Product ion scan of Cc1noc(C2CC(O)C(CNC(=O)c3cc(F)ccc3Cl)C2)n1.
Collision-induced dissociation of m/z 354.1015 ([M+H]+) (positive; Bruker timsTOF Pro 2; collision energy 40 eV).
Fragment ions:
77.039, 3; 79.055, 7; 107.050, 9; 128.991, 11; 156.985, 100; 163.087, 8; 174.012, 5
